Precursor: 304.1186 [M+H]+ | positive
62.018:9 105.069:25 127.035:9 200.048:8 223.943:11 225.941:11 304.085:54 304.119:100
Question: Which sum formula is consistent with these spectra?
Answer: C17H13N5O
Question: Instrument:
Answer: Orbitrap ID-X
Question: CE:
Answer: NCE 20%
